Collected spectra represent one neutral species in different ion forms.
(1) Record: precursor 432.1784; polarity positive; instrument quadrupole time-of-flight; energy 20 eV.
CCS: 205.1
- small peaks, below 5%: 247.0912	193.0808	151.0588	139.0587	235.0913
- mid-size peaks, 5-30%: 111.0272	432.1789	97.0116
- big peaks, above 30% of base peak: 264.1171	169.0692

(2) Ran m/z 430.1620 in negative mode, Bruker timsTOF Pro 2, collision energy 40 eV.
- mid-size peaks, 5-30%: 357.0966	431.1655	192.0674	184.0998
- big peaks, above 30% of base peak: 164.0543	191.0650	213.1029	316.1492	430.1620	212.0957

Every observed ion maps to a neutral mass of 431.1711 from 432.1784 as [M+H]+, 431.1693 from 430.1620 as [M-H]-.
What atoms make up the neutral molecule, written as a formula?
C22H29N3O2S2
What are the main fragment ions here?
from the [M+H]+ precursor, 264.1171 C13H18N3OS+, 169.0692 C9H13OS+, 111.0272 C6H7S+, 97.0116 C5H5S+
Propose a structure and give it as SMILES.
CC(C)(CO)C(NCCC(=O)Nc1sc2c(c1C#N)CCCCC2)c1cccs1
